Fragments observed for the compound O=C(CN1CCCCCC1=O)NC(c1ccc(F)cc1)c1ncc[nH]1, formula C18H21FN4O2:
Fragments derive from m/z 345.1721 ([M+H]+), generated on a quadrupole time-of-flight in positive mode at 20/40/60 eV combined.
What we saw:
#m/z	Relative intensity	Annotation
154.087	100	C8H12NO2+
175.067	94	C10H8FN2+
126.092	64	C7H12NO+
98.097	56	C6H12N+
345.173	51	C18H22FN4O2+
148.056	14	C9H7FN+
174.059	12	C10H7FN2+
192.095	5	C10H11FN3+
153.102	3	C8H13N2O+
121.046	3
121.040	2	C6H5N2O+
CCS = 181.7
